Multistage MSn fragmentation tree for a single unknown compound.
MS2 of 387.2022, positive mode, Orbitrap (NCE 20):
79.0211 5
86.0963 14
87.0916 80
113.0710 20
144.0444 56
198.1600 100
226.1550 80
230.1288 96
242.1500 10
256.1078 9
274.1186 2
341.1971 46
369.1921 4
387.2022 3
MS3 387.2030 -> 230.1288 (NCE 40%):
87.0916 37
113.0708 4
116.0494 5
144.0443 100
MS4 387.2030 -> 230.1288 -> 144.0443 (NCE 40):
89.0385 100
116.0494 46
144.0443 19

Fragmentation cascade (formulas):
C20H27N4O4+ -(C7H11NO3)-> C13H16N3O+ -(C4H10N2)-> C9H6NO+
{"adduct": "[M+H]+", "formula": "C20H26N4O4", "smiles": "CCC(C)C(NC(=O)N1CCN(C(=O)c2cc3ccccc3[nH]2)CC1)C(=O)O"}
